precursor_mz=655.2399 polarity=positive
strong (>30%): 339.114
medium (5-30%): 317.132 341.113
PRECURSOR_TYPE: [2M+Na]+. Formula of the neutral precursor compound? C17H20N2O2S. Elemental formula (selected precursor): C34H40N4NaO4S2+. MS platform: Bruker timsTOF Pro 2. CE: 20 eV. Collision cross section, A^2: 252.9.
